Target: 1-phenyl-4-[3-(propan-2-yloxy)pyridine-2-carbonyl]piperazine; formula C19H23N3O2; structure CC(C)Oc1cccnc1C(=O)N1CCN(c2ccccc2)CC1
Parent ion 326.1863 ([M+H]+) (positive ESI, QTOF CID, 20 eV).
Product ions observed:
	165.0663:100%
	326.1870:47%
	284.1399:46%
	266.1297:12%
	241.0981:8%
	164.0713:5%
	191.0822:5%
	163.1237:3%
